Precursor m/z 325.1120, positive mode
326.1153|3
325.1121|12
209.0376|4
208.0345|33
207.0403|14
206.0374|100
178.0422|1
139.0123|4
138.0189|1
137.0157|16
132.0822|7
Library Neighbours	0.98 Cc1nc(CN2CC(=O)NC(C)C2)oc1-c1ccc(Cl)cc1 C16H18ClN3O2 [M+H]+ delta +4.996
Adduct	[M+H]+
Neutral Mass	324.1041
Candidate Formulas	C9H18ClFN8S (-0.1 ppm), C11H15F3N4O4 (+0.6 ppm), C16H18ClFN2O2 (+2.0 ppm), C15H21N2O2PS (-4.4 ppm), C11H20F4O4S (+8.9 ppm); 62 CHNOPSFCl formulas within 10 ppm
Formula	C16H18ClFN2O2
Smiles	c1cc(-c2oc(CN3CC(F)CC3CO)nc2C)ccc1Cl
Instrument	Bruker timsTOF Pro 2
Collision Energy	20 eV
Ccs	178.1
